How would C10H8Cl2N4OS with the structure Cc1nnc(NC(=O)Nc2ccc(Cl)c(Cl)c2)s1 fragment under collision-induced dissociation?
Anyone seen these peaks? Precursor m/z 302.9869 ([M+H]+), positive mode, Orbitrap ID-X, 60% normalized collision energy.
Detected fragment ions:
1) peak 42.0337 / 4
2) peak 43.0289 / 12 (CH3N2+)
3) peak 47.9900 / 8
4) peak 57.0444 / 5
5) peak 74.0055 / 11
6) peak 75.0007 / 96
7) peak 99.0007 / 22 (C3H3N2S+)
8) peak 116.0273 / 100 (C3H6N3S+)
9) peak 127.0179 / 3
10) peak 142.0066 / 19 (C4H4N3OS+)
